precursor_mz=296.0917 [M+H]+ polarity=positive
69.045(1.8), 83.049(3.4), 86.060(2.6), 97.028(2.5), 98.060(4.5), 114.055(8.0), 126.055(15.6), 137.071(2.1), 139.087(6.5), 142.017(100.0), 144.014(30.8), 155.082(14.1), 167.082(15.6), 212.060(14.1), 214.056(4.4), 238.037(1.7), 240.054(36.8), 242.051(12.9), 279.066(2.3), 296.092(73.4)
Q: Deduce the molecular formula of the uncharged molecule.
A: C12H14ClN5O2
Q: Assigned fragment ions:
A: 212.060 C9H11ClN3O+; 167.082 C8H11N2O2+; 155.082 C7H11N2O2+; 142.017 C5H5ClN3+; 139.087 C7H11N2O+; 126.055 C6H8NO2+; 98.060 C5H8NO+; 83.049 C5H7O+
Q: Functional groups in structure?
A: pyrimidine, aryl chloride
Q: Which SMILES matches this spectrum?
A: Cc1noc(C2OCCC2CNc2ncc(Cl)cn2)n1
Q: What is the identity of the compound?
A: 5-chloro-N-{[(2S,3S)-2-(3-methyl-1,2,4-oxadiazol-5-yl)oxolan-3-yl]methyl}pyrimidin-2-amine
Q: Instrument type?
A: Bruker timsTOF Pro 2
Q: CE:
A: 20 eV
Q: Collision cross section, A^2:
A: 161.5
